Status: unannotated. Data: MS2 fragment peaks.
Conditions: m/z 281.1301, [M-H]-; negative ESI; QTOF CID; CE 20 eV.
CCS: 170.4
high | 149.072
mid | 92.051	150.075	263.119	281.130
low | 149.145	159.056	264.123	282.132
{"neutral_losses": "H2O (water) to 263.119", "formula": "C17H18N2O2", "smiles": "CNC(=O)c1ccccc1NC(=O)CCc1ccccc1"}
